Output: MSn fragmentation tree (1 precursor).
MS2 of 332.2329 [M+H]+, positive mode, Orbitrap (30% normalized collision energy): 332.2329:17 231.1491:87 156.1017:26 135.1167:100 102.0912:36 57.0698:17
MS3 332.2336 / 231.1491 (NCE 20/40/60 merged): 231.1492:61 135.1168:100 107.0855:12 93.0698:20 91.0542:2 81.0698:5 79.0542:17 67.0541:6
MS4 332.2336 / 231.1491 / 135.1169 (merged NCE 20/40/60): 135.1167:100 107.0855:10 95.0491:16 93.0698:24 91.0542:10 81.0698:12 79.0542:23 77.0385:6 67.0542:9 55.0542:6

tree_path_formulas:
C19H30N3O2+, minus C5H11NO gives C14H19N2O+, minus C4H4N2O gives C10H15+
formula	C19H29N3O2
smiles	CC(C)(C)C(=O)NCCc1nc(C23CC4CC(CC(C4)C2)C3)no1
